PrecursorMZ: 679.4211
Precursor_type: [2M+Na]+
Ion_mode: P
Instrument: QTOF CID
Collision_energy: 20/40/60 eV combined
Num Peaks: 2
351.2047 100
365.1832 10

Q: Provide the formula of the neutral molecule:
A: C20H28N2O2
Q: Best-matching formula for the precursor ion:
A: C40H56N4NaO4+
Q: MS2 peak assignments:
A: 351.2047 C20H28N2NaO2+
